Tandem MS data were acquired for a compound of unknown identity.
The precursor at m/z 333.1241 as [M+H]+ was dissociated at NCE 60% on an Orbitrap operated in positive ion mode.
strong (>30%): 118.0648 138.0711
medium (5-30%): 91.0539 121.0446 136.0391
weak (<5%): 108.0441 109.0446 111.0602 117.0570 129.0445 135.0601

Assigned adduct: [M+H]+. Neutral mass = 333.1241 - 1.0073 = 332.1168 Da.
We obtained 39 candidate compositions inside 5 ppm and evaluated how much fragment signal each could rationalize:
C17H17FN2O4 -1.2 ppm, 100%
C11H18FN6O3P +1.9 ppm, 100%
C10H17FN8O2S -3.3 ppm, 100%
C10H14F2N8O3 +3.4 ppm, 100%
No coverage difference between C17H17FN2O4 and C10H14F2N8O3 was observed; formula = C17H17FN2O4 (-1.2 ppm, RDBE 10).
Sub-formulas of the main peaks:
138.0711 C8H9FN+, loss of C9H9NO4
136.0391 C7H6NO2+, loss of C10H12FNO2
121.0446 C8H6F+, loss of C9H12N2O4
118.0648 C8H8N+, loss of C9H10FNO4
91.0539 C7H7+, loss of C10H11FN2O4; benzyl/tropylium
Substructures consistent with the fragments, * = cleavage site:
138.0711 *NCC(*)c1cccc(F)c1
136.0391 *Nc1ccc2c(c1)OCO2
121.0446 *CC(*)c1cccc(F)c1
Solution: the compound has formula C17H17FN2O4 and SMILES COC(CNC(=O)Nc1ccc2c(c1)OCO2)c1cccc(F)c1.
